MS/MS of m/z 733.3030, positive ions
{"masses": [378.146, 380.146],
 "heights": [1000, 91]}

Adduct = [2M+Na]+
Formula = C16H25N3O4S
Rdbe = 6
Instrument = Bruker timsTOF Pro 2
Collision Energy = 20 eV
Ccs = 267.0
